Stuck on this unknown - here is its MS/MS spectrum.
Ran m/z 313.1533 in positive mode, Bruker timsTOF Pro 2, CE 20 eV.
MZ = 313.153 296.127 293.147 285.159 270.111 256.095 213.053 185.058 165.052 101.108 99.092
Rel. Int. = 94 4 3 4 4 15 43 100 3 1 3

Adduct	[M+H]+
Neutral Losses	H3N (ammonia) to 296.127; CO (carbon monoxide) to 285.159
Formula	C16H19F3N2O
Smiles	CC1CN(C(=O)C2(c3cccc(C(F)(F)F)c3)CC2)CCN1
Name	3-methyl-1-{1-[3-(trifluoromethyl)phenyl]cyclopropanecarbonyl}piperazine
